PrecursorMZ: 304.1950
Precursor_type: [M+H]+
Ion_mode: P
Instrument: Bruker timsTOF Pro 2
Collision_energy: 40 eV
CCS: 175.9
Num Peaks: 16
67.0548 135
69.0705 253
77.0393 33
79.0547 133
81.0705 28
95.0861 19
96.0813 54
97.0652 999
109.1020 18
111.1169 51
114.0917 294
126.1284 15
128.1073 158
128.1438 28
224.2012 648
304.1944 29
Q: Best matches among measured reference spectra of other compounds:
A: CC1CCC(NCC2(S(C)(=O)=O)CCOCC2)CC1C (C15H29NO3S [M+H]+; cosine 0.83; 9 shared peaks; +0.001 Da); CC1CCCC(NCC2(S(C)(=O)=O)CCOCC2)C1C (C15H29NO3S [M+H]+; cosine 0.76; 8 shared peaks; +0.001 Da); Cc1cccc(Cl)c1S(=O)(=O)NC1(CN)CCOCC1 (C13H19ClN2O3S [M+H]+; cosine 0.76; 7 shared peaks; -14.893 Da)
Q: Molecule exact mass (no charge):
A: 303.1868
Q: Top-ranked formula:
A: C15H29NO3S
Q: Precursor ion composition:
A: C15H30NO3S+
Q: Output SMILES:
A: CC1CCC(CNCC2(S(C)(=O)=O)CCOCC2)CC1
